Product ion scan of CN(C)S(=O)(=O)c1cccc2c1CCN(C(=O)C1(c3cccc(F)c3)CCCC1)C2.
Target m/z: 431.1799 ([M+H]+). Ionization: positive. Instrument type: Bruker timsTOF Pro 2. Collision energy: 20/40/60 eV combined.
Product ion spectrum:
Peak m/z|I|assignment
103.0547|0.102|C8H7+
109.0452|0.561|C7H6F+
117.0694|0.075|C9H9+
163.0922|0.386|C11H12F+
197.0763|0.059|
225.1073|0.047|
241.1009|0.141|
431.1811|1.000|C23H28FN2O3S+
CCS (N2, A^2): 198.6
